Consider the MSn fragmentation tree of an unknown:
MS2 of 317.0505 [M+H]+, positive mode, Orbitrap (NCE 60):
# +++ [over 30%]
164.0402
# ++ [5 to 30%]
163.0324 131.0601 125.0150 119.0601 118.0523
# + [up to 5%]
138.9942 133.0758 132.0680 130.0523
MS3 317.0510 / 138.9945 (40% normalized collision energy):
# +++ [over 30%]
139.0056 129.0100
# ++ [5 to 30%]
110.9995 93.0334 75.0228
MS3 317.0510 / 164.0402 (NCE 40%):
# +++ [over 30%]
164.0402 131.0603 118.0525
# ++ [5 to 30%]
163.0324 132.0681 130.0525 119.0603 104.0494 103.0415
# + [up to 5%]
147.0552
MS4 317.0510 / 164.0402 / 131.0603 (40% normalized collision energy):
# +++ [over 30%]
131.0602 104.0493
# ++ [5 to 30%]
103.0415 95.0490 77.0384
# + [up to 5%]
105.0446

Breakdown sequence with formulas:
C16H14ClN2OS+, minus C9H10N2S gives C7H4ClO+
C16H14ClN2OS+, minus C8H6ClO gives C8H8N2S+, minus HS gives C8H7N2+
1. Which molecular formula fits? C16H13ClN2OS
2. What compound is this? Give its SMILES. O=C(CSc1nc2ccccc2n1C)c1ccc(Cl)cc1
